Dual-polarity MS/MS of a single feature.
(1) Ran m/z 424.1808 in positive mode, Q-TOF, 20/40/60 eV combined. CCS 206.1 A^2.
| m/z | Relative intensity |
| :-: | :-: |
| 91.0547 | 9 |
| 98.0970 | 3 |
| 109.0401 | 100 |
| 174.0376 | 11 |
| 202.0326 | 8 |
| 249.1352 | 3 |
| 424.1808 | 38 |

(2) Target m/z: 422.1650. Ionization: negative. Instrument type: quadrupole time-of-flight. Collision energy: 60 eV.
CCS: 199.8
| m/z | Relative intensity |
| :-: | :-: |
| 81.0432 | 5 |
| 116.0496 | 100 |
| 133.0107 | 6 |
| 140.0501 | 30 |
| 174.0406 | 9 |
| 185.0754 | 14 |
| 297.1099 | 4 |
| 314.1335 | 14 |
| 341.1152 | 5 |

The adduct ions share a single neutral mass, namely 423.1735 from 424.1808 as [M+H]+; 423.1723 from 422.1650 as [M-H]-.
FORMULA	C22H25N5O2S
FRAGMENTS	from the [M-H]- precursor, 314.1335 C17H20N3OS-
SMILES	Cn1cc(C(=O)NCC2CCN(C(=O)c3cnc(Cc4ccccc4)s3)CC2)cn1
